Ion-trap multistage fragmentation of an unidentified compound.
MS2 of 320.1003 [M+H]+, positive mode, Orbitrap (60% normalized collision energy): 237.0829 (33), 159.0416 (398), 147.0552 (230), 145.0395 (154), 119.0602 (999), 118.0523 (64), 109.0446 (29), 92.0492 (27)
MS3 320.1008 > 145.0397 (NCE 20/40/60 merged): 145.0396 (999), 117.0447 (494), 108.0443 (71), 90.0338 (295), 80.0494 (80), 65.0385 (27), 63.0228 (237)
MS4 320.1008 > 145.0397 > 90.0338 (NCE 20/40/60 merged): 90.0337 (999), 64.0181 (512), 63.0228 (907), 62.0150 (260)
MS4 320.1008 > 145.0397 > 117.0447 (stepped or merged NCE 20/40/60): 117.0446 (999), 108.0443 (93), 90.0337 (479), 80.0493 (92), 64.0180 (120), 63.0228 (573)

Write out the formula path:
C16H13F3N3O+ -(C8H8F3N)-> C8H5N2O+ -(C2HNO)-> C6H4N+
C16H13F3N3O+ -(C8H8F3N)-> C8H5N2O+ -(CO)-> C7H5N2+
- What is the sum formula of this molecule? C16H12F3N3O
- Which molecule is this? N-{[3-(TRIFLUOROMETHYL)PHENYL]METHYL}-1H-PYRROLO[2,3-B]PYRIDINE-3-CARBOXAMIDE
- Output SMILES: O=C(NCc1cccc(C(F)(F)F)c1)c1c[nH]c2ncccc12
